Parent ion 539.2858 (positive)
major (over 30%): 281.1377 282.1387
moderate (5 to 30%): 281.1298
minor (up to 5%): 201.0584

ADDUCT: [2M+Na]+
NEUTRAL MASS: 258.1481
FORMULA: C14H18N4O
INSTRUMENT: Bruker timsTOF Pro 2
COLLISION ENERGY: 20 eV
CCS: 241.2
